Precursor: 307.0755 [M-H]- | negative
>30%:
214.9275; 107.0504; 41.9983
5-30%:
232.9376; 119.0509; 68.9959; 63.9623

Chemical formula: C14H16N2O4S. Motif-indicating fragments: 41.9983 = cyanate. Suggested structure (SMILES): CN1C(=O)NC2c3ccccc3OC13CCCS(=O)(=O)C23. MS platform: Orbitrap ID-X. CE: NCE 60%.
